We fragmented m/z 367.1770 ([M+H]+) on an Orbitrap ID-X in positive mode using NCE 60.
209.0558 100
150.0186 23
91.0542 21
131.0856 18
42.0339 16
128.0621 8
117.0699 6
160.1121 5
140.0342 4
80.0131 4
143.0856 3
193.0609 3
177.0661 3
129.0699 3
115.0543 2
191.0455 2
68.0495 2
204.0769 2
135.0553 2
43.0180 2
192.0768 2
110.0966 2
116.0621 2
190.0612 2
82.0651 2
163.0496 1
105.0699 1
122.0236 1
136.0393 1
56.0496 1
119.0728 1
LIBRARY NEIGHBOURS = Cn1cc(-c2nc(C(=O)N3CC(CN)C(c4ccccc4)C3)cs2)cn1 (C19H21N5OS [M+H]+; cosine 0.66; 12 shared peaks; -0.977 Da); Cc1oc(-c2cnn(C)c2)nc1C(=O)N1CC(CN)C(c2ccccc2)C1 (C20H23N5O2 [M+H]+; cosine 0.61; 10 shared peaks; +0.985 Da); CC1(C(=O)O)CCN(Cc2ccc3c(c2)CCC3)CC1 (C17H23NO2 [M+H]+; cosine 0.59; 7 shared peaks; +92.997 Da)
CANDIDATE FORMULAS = C20H22N4O3 (+1.5 ppm), C20H30O2S2 (+2.7 ppm), C17H29ClF2N2S (-3.0 ppm); 33 CHNOPSFCl formulas within 5 ppm
FORMULA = C20H22N4O3
FRAGMENTS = 160.1121 C11H14N+, 143.0856 C11H11+, 131.0856 C10H11+, 128.0621 C10H8+, 117.0699 C9H9+, 91.0542 C7H7+, 80.0131 C4H2NO+, 42.0339 C2H4N+
DIAGNOSTIC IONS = 91.0542 = benzyl/tropylium
SMILES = Cc1oc2ncn(C)c(=O)c2c1C(=O)N1CC(CN)C(c2ccccc2)C1
